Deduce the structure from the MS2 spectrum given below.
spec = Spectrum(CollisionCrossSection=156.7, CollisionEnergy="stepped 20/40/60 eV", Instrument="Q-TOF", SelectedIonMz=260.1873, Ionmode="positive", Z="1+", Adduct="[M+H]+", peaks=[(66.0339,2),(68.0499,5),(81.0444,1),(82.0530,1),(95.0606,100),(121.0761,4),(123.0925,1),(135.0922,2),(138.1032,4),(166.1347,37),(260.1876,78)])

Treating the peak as [M+H]+ leaves a neutral of 260.1873 - 1.0073 = 259.1800 Da.
10 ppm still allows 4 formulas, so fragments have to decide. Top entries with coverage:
C14H21N5 +1.3 ppm, 99%
C11H22FN5O -3.1 ppm, 95%
C13H26ClN3 -5.8 ppm, 4%
C13H25NO4 +6.4 ppm, 3%
Fragment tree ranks C14H21N5 first (+1.3 ppm, RDBE 7).
Fragment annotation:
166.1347 C9H16N3+, loss of C5H6N2
138.1032 C7H12N3+, loss of C7H10N2
121.0761 C7H9N2+, loss of C7H13N3
95.0606 C5H7N2+, loss of C9H15N3
68.0499 C4H6N+, loss of C10H16N4
The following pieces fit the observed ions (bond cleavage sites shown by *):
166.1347 *N(C)CC1CCc2nccn2C1
138.1032 *CN(C)Cc1c[nH]nc1C
121.0761 *C1CCc2nccn2C1
95.0606 *Cc1c[nH]nc1C
Best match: Cc1n[nH]cc1CN(C)CC1CCc2nccn2C1 [C14H21N5]
